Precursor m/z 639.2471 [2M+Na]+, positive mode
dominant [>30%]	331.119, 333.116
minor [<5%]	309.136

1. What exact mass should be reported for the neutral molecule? 308.1292
2. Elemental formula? C16H21ClN2O2
3. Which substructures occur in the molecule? amide; benzene ring; aryl chloride
4. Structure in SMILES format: O=C(CCNC(=O)C1CCCC1)NCc1ccccc1Cl
5. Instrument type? Bruker timsTOF Pro 2
6. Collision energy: 20/40/60 eV combined
7. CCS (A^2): 246.1
